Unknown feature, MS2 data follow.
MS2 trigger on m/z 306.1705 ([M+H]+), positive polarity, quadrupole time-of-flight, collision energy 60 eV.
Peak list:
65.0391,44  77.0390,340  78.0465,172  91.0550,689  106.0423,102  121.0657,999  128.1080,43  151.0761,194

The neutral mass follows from [M+H]+ as 306.1705 - 1.0073 = 305.1632 Da.
With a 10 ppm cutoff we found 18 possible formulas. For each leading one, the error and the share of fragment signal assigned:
C10H23N7O2S -0.6 ppm, 100%
C17H23NO4 +1.7 ppm, 100%
C11H24N5O3P +5.1 ppm, 100%
C15H20FN5O -6.4 ppm, 100%
C10H20FN7O3 +6.7 ppm, 100%
Fragment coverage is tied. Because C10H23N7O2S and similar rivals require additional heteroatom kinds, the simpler C17H23NO4 is chosen (+1.7 ppm; RDBE 7).
Consistent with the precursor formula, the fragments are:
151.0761 C9H11O2+, loss of C8H13NO2
128.1080 C7H14NO+, loss of C10H10O3
121.0657 C8H9O+, loss of C9H15NO3; methoxybenzyl
106.0423 C7H6O+, loss of C10H18NO3
91.0550 C7H7+, loss of C10H17NO4; benzyl/tropylium
78.0465 C6H6+, loss of C11H18NO4
77.0390 C6H5+, loss of C11H19NO4; phenyl
65.0391 C5H5+, loss of C12H19NO4
What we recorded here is 2-(2,4-dimethoxyphenyl)-1-{octahydrocyclopenta[b][1,4]oxazin-4-yl}ethan-1-one, with formula C17H23NO4 and SMILES COc1ccc(CC(=O)N2CCOC3CCCC32)c(OC)c1.
